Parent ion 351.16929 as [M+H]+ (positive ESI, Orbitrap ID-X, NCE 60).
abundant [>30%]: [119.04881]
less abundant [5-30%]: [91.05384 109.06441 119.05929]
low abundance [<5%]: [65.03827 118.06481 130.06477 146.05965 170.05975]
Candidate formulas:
C17H26F3O2P (-0.7 ppm), C21H22N2O3 (-2.9 ppm), C14H27F4O3P (-3.9 ppm); 27 CHNOPSFCl formulas within 5 ppm
Identify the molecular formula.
C21H22N2O3
Annotated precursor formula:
C21H23N2O3+
What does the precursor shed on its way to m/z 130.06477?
C12H15NO3
Which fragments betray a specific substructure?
130.06477 = indolylmethyl (quinolinium)
Can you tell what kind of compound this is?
Benzoic acids and derivatives
Anyone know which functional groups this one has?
ester, amide, benzene ring, indole
Tentative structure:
CCOC(=O)C(Cc1c[nH]c2ccccc12)NC(=O)c1ccc(C)cc1
